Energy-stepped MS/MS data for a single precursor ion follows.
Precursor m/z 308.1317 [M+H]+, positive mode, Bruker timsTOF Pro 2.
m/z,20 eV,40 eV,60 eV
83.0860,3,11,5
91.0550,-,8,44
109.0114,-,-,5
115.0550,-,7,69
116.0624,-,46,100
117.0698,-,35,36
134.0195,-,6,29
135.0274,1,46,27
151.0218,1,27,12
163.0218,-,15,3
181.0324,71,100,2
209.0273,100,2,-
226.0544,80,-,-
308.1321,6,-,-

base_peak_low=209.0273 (C10H9O3S+); base_peak_high=116.0624 (C9H8+)
Fragments	226.0544 C10H12NO3S+, 209.0273 C10H9O3S+, 181.0324 C9H9O2S+, 163.0218 C9H7OS+, 151.0218 C8H7OS+, 135.0274 C8H7S+, 134.0195 C8H6S+, 117.0698 C9H9+
Formula	C16H21NO3S
Smiles	CC1(NC(=O)C2CCS(=O)(=O)c3ccccc32)CCCC1
Name	N-(1-methylcyclopentyl)-1,1-dioxo-3,4-dihydro-2H-1lambda6-benzothiopyran-4-carboxamide
